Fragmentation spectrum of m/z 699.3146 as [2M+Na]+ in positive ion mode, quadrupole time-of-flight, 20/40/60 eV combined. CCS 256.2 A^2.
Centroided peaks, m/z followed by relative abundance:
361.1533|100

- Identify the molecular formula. C20H22N2O3
- Assign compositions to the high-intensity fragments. 361.1533 C20H22N2NaO3+
